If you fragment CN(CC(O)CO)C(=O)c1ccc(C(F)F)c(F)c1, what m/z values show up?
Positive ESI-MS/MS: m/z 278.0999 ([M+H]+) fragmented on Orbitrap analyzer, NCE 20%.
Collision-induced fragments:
ProductMz  Abund      Annotation
44.0495    7          C2H6N+
70.0650    9          C4H8N+
88.0756    10         C4H10NO+
173.0210   39         C8H4F3O+
204.0630   7          C9H9F3NO+
216.0633   4          C10H9F3NO+
247.0575   2          C11H10F3O3+
260.0892   100        C12H13F3NO2+
278.1001   10         C12H15F3NO3+
